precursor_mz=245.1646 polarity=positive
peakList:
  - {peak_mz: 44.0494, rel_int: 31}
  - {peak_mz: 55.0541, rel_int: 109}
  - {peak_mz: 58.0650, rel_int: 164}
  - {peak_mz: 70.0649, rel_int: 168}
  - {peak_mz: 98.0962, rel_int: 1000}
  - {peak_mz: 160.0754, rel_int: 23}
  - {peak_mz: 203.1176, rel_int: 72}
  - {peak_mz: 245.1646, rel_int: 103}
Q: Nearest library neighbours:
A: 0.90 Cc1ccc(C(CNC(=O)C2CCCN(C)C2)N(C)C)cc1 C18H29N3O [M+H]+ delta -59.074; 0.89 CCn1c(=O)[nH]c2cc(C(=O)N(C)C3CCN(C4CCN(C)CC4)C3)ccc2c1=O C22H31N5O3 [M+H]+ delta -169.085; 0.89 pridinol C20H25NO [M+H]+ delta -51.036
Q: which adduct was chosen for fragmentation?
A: [M+H]+
Q: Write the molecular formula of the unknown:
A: C15H20N2O
Q: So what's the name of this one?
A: Rhombifoline
Q: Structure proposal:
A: C=CCCN1CC2CC(C1)c1cccc(=O)n1C2
Q: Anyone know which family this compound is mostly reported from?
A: Fabaceae
Q: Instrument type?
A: Orbitrap ID-X
Q: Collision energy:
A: 45% (normalized)
